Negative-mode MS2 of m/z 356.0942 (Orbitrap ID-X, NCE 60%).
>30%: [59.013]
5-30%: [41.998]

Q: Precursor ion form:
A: [M-H]-
Q: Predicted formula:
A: C16H21Cl2N3O2
Q: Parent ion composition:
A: C16H20Cl2N3O2-
Q: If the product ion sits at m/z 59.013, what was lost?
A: C14H17Cl2N3
Q: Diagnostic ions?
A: 59.013 = acetate or sugar cross-ring ion
Q: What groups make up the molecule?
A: carboxylic acid; aniline nitrogen; benzene ring; imidazole
Q: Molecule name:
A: Bendamustine
Q: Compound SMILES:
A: C(CCl)N(CCCl)c1ccc2c(c1)nc(CCCC(=O)O)n2C
